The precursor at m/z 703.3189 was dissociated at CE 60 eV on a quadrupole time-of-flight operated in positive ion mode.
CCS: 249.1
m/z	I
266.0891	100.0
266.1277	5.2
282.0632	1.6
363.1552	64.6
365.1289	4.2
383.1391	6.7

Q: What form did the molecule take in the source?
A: [2M+Na]+
Q: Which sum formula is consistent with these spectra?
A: C17H20N6O2
Q: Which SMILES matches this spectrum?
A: Cn1cnnc1CC1(O)CCCN(C(=O)c2cccc3cn[nH]c23)C1
